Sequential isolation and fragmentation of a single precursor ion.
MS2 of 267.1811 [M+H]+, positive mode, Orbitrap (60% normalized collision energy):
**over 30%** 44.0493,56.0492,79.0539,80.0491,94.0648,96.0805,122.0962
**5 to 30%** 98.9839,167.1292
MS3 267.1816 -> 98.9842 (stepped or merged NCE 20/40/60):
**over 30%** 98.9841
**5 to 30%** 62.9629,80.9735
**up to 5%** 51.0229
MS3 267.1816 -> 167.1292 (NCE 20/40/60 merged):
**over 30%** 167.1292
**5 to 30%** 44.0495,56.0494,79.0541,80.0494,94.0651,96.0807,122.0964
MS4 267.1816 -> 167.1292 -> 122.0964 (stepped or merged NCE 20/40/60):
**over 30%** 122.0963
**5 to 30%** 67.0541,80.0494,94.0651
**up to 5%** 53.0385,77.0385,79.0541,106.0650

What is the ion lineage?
C13H23N4O2+ -(C5H8O2)-> C8H15N4+ -(H3N3)-> C8H12N+
Chemical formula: C13H22N4O2. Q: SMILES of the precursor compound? CC(C)(C)OC(=O)N1CCCCC(c2cn[nH]n2)C1.
